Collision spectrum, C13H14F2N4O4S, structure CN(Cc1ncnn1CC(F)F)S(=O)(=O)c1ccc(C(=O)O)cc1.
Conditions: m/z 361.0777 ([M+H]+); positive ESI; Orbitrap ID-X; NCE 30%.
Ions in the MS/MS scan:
228.033 100
184.990 97
164.063 93
146.052 21
149.035 18
361.077 18
139.039 16
318.035 15
198.022 14
87.035 13
175.079 8
147.060 7
60.024 7
95.049 5
134.052 3
121.029 3
